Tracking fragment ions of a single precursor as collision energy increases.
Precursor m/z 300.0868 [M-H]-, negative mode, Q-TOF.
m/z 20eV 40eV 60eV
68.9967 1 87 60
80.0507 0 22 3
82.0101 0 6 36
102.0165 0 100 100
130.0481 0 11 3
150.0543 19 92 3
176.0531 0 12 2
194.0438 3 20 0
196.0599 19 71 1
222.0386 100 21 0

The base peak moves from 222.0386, C8H7F3NO3-, at the lowest energy to 102.0165, C4H2F2N-, at the highest.
fragments: 222.0386 C8H7F3NO3-; 196.0599 C7H9F3NO2-; 194.0438 C7H7F3NO2-; 176.0531 C7H8F2NO2-; 150.0543 C6H7F3N-; 102.0165 C4H2F2N-; 82.0101 C4HFN-; 80.0507 C5H6N-
formula: C11H15F4NO4
smiles: O=C(O)C1CC(C(F)(F)F)CCN1C(=O)OCCCF
